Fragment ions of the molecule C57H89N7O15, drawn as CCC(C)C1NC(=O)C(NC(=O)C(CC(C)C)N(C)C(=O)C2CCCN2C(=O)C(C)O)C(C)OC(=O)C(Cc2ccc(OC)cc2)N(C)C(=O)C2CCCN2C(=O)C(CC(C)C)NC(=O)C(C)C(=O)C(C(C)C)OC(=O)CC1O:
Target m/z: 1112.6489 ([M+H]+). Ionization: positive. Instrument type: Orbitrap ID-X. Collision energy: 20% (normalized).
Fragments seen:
pico 1112.6388 intens. 6; pico 297.1806 intens. 100 C15H25N2O4+; pico 170.0808 intens. 34 C8H12NO3+; pico 142.0861 intens. 6 C7H12NO2+
